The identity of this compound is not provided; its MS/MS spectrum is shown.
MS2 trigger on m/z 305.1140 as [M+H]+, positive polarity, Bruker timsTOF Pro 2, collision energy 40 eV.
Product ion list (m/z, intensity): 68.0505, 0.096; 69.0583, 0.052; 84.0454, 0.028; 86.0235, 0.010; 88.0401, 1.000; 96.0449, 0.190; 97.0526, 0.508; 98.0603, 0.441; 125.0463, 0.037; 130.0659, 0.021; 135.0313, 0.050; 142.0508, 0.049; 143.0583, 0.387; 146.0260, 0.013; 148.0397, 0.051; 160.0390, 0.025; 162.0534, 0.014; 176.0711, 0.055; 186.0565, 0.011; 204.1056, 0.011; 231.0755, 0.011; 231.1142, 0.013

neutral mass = 304.1059
formula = C15H16N2O5
groups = carboxylic acid; lactam; nitrile; benzene ring
smiles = CCOc1cc(C#N)ccc1OC1CCN(CC(=O)O)C1=O
